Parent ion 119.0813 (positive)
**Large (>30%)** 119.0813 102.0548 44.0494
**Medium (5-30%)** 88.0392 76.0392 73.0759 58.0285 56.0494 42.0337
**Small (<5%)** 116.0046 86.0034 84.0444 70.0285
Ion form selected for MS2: [M+H]+
Exact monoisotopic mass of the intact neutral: 118.0742
What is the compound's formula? C4H10N2O2
Annotate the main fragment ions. 102.0548 C4H8NO2+, 88.0392 C3H6NO2+, 76.0392 C2H6NO2+, 44.0494 C2H6N+, 42.0337 C2H4N+
Natural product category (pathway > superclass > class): Amino acids and Peptides / Small peptides
Q: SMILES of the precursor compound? CNCC(N)C(=O)O
So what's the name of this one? alpha-Amino-beta-methylaminopropionic acid
Instrument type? Orbitrap ID-X
Which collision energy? merged NCE 15/20/60
